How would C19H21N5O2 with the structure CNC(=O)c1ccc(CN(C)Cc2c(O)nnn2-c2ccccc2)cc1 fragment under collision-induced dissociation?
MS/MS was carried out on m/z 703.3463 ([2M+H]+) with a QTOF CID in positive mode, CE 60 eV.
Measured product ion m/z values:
- large (above 30% of base peak): 148.076 174.067 179.118
- medium (5-30%): 120.081
Ion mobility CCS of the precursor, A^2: 251.4
